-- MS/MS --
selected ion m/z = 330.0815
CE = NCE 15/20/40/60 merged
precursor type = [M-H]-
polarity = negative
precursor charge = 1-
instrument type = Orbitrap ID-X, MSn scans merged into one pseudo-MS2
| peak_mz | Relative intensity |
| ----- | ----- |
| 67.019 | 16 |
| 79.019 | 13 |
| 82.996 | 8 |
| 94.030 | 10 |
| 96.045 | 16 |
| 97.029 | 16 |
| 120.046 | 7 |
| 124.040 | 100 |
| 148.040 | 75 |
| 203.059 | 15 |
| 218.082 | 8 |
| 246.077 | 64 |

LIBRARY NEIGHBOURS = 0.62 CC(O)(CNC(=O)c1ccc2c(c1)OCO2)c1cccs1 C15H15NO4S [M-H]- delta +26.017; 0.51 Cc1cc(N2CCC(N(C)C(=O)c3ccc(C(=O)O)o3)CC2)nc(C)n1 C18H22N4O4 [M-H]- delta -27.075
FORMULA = C17H17NO4S
SMILES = Cc1cc(C(=O)NCC(O)(c2ccoc2)c2cccs2)c(C)o1
